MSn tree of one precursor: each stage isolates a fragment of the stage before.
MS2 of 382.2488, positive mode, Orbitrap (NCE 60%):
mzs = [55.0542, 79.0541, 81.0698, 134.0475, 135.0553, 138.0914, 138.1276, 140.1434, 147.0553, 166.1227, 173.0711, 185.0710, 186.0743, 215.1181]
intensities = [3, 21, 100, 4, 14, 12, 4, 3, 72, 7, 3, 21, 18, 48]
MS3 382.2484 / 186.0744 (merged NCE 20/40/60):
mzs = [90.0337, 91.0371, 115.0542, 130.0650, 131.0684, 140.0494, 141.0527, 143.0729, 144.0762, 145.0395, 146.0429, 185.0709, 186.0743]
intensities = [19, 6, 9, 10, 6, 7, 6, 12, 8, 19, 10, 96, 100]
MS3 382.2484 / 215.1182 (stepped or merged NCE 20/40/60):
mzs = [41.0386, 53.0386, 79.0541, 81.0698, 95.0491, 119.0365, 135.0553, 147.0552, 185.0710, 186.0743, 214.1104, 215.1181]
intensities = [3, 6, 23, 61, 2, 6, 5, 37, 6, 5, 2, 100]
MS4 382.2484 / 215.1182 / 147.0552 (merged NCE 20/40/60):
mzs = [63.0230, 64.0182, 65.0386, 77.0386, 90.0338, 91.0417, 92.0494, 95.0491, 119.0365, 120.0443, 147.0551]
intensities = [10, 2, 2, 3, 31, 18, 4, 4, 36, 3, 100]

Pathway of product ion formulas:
C23H32N3O2+, minus C10H17NO gives C13H15N2O+, minus C5H8 gives C8H7N2O+
1. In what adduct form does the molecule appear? [M+H]+
2. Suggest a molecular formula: C23H31N3O2
3. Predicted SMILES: CC1(C2CC2)CCN(C(=O)C(=O)Nc2ccc(N3CC4CCC3C4)cc2)CC1
